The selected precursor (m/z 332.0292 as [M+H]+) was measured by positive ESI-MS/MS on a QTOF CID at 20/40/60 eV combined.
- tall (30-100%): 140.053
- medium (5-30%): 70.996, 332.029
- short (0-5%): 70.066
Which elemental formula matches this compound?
C12H14ClN3O2S2
SMILES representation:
CC(C)c1nc(CNS(=O)(=O)c2cncc(Cl)c2)cs1
